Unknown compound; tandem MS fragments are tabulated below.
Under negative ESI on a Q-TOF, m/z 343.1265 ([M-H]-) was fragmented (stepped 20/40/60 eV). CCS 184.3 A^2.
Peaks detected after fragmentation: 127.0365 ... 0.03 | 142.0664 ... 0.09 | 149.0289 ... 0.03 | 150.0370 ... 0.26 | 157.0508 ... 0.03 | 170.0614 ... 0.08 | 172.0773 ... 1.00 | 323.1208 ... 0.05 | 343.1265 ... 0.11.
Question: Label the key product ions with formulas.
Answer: 172.0773 C11H10NO-, 170.0614 C11H8NO-, 142.0664 C10H8N-
Question: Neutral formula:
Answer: C19H18F2N2O2
Question: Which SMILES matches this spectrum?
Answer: C(C(=O)NC(C)c1ccc2c(c1)CCC(=O)N2)c1c(F)cccc1F
Question: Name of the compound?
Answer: 2-(2,6-difluorophenyl)-N-[1-(2-oxo-1,2,3,4-tetrahydroquinolin-6-yl)ethyl]acetamide
